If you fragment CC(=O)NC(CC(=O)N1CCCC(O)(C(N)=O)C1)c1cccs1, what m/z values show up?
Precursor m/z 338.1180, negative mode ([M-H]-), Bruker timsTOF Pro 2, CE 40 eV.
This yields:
82.9963:210 109.0119:90 125.0712:118 135.0563:67 143.0822:119 149.0718:43 150.0559:999 159.0562:108 163.0613:57 166.0329:113 177.0663:83 189.0661:27 190.0691:63 200.0721:77 205.0428:40 216.0488:106 218.0646:378 233.0756:272 234.0595:201 279.0820:43
CCS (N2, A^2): 185.9
